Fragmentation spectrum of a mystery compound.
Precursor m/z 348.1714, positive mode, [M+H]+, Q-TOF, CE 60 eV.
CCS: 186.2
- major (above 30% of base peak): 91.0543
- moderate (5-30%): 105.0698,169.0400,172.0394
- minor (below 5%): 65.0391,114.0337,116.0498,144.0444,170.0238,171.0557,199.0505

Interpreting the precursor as [M+H]+ gives M = 348.1714 - 1.0073, i.e. 347.1641 Da.
Against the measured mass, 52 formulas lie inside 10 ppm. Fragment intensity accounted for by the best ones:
C18H22FN3O3 -1.1 ppm, 100%
C21H21N3O2 +2.2 ppm, 100%
C13H26ClN7S -5.1 ppm, 96%
C18H25N3O2S -7.6 ppm, 100%
Result: C21H21N3O2 (+2.2 ppm, RDBE 13). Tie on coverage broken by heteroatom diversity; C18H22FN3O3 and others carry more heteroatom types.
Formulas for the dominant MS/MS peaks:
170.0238 C10H4NO2+, loss of C11H18N2
169.0400 C10H5N2O+, loss of C11H17NO
105.0698 C8H9+, loss of C13H13N3O2
91.0543 C7H7+, loss of C14H15N3O2; benzyl/tropylium
Verdict: CC(C)C(NCc1nc2c(oc3ccccc32)c(=O)[nH]1)c1ccccc1 (formula C21H21N3O2).
